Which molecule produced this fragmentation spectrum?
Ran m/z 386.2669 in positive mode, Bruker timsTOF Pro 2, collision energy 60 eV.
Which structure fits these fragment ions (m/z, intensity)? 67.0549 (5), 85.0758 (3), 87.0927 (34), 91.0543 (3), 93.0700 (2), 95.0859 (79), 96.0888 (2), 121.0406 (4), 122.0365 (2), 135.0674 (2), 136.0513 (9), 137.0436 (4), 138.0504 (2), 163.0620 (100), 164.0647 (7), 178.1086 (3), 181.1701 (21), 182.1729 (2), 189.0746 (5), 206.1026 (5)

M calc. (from [M+H]+): 386.2669 - 1.0073 = 385.2596 Da
We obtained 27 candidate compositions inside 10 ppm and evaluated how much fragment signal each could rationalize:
C20H31N7O +1.6 ppm, 96%
C20H39N3S2 +2.8 ppm, 90%
C15H31F4N7 +5.0 ppm, 89%
C19H35N3O5 +5.1 ppm, 94%
C20H31N7O and C19H35N3O5 explain the fragments about equally well. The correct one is C20H31N7O (+1.6 ppm, RDBE 9).
The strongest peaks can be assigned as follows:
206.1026 C9H12N5O+, loss of C11H20N2
181.1701 C11H21N2+, loss of C9H11N5O
178.1086 C8H12N5+, loss of C12H20N2O
163.0620 C7H7N4O+, loss of C13H25N3
121.0406 C6H5N2O+, loss of C14H27N5
95.0859 C7H11+, loss of C13H21N7O
87.0927 C4H11N2+, loss of C16H21N5O
85.0758 C4H9N2+, loss of C16H23N5O
67.0549 C5H7+, loss of C15H25N7O
Product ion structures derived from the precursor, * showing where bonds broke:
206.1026 *C(=O)Nc1cnc(N2CCNCC2)nc1
181.1701 *N1CCN(C2CC3CCC2C3)CC1
178.1086 *Nc1cnc(N2CCNCC2)nc1
95.0859 *C1CC2CCC1C2
Formula C20H31N7O - structure O=C(Nc1cnc(N2CCNCC2)nc1)N1CCN(C2CC3CCC2C3)CC1.
